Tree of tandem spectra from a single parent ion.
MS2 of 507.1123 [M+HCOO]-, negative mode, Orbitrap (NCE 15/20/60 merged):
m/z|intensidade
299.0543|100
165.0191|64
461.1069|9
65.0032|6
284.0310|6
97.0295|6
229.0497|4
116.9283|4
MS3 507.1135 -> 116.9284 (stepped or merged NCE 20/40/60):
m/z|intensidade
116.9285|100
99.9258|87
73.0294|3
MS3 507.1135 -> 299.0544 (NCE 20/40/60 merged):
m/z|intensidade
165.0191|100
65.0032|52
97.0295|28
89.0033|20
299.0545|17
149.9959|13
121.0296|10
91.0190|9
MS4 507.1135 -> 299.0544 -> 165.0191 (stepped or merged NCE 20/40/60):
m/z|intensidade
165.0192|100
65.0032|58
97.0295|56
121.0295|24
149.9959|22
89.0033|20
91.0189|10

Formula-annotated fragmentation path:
C23H23O13- -(C7H12O7)-> C16H11O6- -(C8H6O2)-> C8H5O4-
formula: C22H22O11
class: Phenylpropanoids and polyketides > Isoflavonoids > O-methylated isoflavonoids
smiles: COc1cc(O)c2c(=O)c(-c3ccc(O)cc3OC3OC(CO)C(O)C(O)C3O)coc2c1
